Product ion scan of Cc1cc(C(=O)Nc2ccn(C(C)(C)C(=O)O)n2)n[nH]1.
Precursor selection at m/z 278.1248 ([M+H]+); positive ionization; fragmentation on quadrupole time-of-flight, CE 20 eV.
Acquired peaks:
109.040 (37, C5H5N2O+), 124.088 (31, C6H10N3+), 170.093 (51, C7H12N3O2+), 174.078 (5, C8H8N5+), 192.089 (13, C8H10N5O+), 214.109 (3, C11H12N5+), 232.120 (50, C11H14N5O+), 260.115 (40, C12H14N5O2+), 278.125 (100, C12H16N5O3+)
